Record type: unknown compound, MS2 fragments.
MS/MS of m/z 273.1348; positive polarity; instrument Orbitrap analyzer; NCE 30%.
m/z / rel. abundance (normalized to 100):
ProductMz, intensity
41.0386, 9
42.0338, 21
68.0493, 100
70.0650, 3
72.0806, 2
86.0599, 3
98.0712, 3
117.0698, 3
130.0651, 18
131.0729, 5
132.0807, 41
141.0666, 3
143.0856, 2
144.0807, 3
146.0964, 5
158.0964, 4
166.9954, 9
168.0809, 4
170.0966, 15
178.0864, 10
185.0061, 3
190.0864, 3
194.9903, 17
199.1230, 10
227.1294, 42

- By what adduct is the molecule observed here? [M+H]+
- What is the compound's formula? C14H16N4O2
- SMILES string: C1(C(=O)O)Cc2ccccc2CN1Cc1cn(C)nn1
- Which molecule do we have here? 2-[(1-methyl-1H-1,2,3-triazol-4-yl)methyl]-1,2,3,4-tetrahydroisoquinoline-3-carboxylic acid
